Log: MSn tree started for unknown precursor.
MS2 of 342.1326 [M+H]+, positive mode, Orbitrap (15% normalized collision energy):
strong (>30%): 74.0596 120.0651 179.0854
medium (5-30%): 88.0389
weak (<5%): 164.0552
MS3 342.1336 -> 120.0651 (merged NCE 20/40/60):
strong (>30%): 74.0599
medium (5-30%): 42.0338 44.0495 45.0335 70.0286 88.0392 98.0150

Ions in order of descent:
C19H20NO5+ -(C15H10O2)-> C4H10NO3+
1. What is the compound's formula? C19H19NO5
2. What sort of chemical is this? Benzenoids / Fluorenes
3. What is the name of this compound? Fmoc-O-methyl-D-Ser
4. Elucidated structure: COCC(NC(=O)OCC1c2ccccc2-c2ccccc21)C(=O)O
